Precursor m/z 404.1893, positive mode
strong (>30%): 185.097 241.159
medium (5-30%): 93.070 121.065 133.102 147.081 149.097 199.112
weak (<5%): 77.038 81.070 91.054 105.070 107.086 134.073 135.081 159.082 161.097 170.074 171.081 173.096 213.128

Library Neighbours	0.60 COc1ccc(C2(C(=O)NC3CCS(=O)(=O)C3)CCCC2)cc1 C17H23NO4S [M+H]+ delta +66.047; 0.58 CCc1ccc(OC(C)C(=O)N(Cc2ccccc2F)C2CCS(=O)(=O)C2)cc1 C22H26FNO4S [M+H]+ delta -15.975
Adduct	[M+H]+
Candidate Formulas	C22H29NO4S (+0.7 ppm), C14H25F4N5O4 (-5.6 ppm), C19H31Cl2N3O2 (+6.7 ppm); 93 CHNOPSFCl formulas within 10 ppm
Formula	C22H29NO4S
Fragments	241.159 C17H21O+, 199.112 C14H15O+, 185.097 C13H13O+, 149.097 C10H13O+, 147.081 C10H11O+, 133.102 C10H13+, 121.065 C8H9O+, 93.070 C7H9+
Smiles	COc1ccc(C23CC4CC(CC(C(=O)NC5CCS(=O)(=O)C5)(C4)C2)C3)cc1
Instrument	Bruker timsTOF Pro 2
Collision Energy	40 eV
Ccs	201.7
